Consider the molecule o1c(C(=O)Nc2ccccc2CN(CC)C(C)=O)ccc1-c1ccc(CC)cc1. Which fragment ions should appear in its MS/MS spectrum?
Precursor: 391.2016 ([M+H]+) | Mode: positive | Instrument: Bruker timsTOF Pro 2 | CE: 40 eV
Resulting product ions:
>30%: 132.045 [C8H6NO+]	133.065 [C9H9O+]
5-30%: 105.070 [C8H9+]	143.086 [C11H11+]	199.076 [C13H11O2+]
<5%: 170.061 [C11H8NO+]	276.138 [C19H18NO+]	331.181 [C22H23N2O+]
